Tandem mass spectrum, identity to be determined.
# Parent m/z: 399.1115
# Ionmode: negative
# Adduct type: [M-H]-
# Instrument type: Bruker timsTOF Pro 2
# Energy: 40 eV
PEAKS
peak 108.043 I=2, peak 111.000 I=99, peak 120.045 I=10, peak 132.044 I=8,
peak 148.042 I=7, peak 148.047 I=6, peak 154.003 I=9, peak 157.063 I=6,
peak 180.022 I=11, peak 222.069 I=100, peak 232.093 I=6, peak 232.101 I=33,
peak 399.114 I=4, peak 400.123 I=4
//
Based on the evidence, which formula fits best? C21H21ClN2O4
Substructures: amide; benzene ring; piperidine; aryl chloride
Structural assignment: O=C(NCc1ccc2c(c1)OCO2)C1CCCN(C(=O)c2ccc(Cl)cc2)C1
Name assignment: N-[(1,3-dioxaindan-5-yl)methyl]-1-(4-chlorobenzoyl)piperidine-3-carboxamide
